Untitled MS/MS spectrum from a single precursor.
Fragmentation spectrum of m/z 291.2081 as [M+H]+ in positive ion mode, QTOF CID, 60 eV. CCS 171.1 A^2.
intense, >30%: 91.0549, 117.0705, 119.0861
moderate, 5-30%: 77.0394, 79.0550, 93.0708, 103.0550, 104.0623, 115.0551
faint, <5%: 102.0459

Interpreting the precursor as [M+H]+ gives M = 291.2081 - 1.0073, i.e. 290.2008 Da.
Accurate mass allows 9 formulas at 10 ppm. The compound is C17H26N2O2 (+4.8 ppm, 6 rings plus double bonds).
With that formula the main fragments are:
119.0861 C9H11+, loss of C8H16N2O2
117.0705 C9H9+, loss of C8H18N2O2
104.0623 C8H8+, loss of C9H19N2O2
103.0550 C8H7+, loss of C9H20N2O2
91.0549 C7H7+, loss of C10H20N2O2; benzyl/tropylium
Substructures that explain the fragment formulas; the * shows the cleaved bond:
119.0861 *CCc1ccc(C)cc1
117.0705 *CCc1ccc(C)cc1
104.0623 *Cc1ccc(C)cc1
103.0550 *Cc1ccc(C)cc1
The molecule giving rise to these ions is Cc1ccc(CCN(CC2CCCO2)C(=O)C(C)N)cc1 (C17H26N2O2).
